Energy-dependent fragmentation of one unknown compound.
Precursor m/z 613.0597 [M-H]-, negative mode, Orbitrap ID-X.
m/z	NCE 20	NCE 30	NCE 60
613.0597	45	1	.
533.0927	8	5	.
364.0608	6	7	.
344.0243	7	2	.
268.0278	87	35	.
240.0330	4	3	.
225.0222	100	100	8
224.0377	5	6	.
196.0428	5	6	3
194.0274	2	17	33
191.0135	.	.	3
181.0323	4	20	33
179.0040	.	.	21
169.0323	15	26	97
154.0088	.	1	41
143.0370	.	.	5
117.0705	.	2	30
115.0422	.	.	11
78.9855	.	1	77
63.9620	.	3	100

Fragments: 268.0278 C11H10NO5S-, 194.0274 C9H8NO2S-, 181.0323 C9H9O2S-, 169.0323 C8H9O2S-, 115.0422 C8H5N-, 78.9855 CH3O2S-, 63.9620 O2S-
Formula: C29H24Cl2N2O7S
Class: Organic acids and derivatives > Carboxylic acids and derivatives > Amino acids, peptides, and analogues
Name: Lifitegrast
Smiles: CS(=O)(=O)c1cccc(CC(NC(=O)c2c(Cl)cc3c(c2Cl)CCN(C(=O)c2ccc4ccoc4c2)C3)C(=O)O)c1
